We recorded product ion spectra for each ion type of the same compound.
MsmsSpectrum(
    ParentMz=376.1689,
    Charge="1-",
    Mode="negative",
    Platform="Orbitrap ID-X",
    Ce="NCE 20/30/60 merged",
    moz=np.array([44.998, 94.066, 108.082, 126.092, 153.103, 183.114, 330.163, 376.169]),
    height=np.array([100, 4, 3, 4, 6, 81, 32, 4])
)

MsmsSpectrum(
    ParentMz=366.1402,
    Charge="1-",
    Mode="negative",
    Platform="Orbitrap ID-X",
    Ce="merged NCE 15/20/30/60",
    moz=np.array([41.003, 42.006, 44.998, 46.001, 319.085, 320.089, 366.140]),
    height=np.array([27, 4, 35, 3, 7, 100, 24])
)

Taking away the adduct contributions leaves 331.1707 from 376.1689 as [M+HCOO]-, 331.1708 from 366.1402 as [M+Cl]-.
Empirical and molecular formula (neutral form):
C15H23F2N3O3
Which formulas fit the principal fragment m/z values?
from the [M+HCOO]- precursor, 330.163 C15H22F2N3O3-, 183.114 C9H15N2O2-, 153.103 C8H13N2O-, 126.092 C7H12NO-, 94.066 C6H8N-
Connectivity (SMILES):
C1(F)(F)CCC(NC(=O)N2CC3COCCC3(C(=O)NC)C2)C1
